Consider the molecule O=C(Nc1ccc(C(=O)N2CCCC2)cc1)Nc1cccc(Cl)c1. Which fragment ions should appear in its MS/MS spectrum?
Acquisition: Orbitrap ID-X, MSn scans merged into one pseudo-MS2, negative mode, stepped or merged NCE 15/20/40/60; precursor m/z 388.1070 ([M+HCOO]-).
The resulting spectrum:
strong (>30%): 189.103 [C11H13N2O-] 342.100 [C18H17ClN3O2-]
medium (5-30%): 91.043 [C6H5N-] 92.051 [C6H6N-] 126.011 [C6H5ClN-]
weak (<5%): 41.998 [CNO-] 117.046 [C7H5N2-] 119.038 120.045 [C7H6NO-] 131.061 [C8H7N2-]
